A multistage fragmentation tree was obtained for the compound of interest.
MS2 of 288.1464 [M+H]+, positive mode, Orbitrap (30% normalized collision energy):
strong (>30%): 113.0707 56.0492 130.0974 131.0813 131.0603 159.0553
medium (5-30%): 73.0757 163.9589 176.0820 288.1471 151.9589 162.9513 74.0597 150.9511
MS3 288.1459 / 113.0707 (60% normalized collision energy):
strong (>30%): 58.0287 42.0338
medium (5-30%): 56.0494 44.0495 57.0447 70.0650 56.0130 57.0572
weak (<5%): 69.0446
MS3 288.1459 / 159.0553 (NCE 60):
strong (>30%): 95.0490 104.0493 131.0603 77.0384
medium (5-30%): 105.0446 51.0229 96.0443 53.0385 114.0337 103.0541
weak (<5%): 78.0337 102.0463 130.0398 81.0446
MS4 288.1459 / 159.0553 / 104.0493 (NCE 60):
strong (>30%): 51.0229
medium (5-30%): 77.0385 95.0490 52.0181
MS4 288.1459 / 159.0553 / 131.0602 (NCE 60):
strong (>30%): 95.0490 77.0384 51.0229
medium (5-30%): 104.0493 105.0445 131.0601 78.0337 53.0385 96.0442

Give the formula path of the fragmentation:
C14H18N5O2+, minus C9H9N3O gives C5H9N2O+
C14H18N5O2+, minus C5H11N3O gives C9H7N2O+, minus C2HNO gives C7H6N+
C14H18N5O2+, minus C5H11N3O gives C9H7N2O+, minus CO gives C8H7N2+
Question: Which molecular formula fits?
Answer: C14H17N5O2
Question: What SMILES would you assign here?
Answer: c1n[nH]c2cc(CC(=O)N3CC(NC(=O)NC)C3)ccc12
